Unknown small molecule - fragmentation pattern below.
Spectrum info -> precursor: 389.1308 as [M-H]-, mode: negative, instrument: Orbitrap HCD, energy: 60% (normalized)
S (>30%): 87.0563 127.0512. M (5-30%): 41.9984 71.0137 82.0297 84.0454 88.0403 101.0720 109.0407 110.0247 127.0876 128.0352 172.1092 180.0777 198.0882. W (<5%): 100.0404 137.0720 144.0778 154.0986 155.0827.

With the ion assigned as [M-H]-, the free molecule has mass 389.1308 + 1.0073 = 390.1381.
5 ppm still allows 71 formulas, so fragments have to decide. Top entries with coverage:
C13H17F3N8O3 +1.3 ppm, 100%
C14H22N4O9 -1.5 ppm, 100%
C10H18F4N8O4 -1.6 ppm, 100%
Tie-break: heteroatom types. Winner C14H22N4O9 (-1.5 ppm, RDBE 6); runner-up C13H17F3N8O3 needs more element kinds.
Key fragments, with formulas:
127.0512 C5H7N2O2-, loss of C9H14N2O7
110.0247 C5H4NO2-, loss of C9H17N3O7
87.0563 C3H7N2O-, loss of C11H14N2O8
82.0297 C4H4NO-, loss of C10H17N3O8
41.9984 CNO-, loss of C13H21N3O8; cyanate
Taken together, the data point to Epitalon (C14H22N4O9; CC(N)C(=O)NC(CCC(=O)O)C(=O)NC(CC(=O)O)C(=O)NCC(=O)O).
